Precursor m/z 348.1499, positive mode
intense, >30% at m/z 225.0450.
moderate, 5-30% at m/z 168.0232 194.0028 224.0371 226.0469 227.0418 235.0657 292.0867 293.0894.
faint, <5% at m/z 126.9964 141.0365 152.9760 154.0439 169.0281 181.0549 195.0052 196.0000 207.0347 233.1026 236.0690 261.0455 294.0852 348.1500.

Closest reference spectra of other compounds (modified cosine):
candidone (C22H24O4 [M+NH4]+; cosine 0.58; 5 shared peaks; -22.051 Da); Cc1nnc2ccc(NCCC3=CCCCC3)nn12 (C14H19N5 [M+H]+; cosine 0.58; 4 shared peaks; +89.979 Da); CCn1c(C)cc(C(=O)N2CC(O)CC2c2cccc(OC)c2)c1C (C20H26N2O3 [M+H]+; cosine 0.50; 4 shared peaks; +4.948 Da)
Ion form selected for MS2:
[M+H]+
What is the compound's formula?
C16H21N5O2S
Elemental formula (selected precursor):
C16H22N5O2S+
Formula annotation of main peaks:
292.0867 C12H14N5O2S+, 235.0657 C10H11N4OS+
List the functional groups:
nitrile; thioether; pyrimidine
Structure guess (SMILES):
c1(=O)c2c(SCCCC#N)nc(C)nc2n(CC(C)C)c(=O)n1C
Which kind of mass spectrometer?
Bruker timsTOF Pro 2
Energy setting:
40 eV
CCS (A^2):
179.8
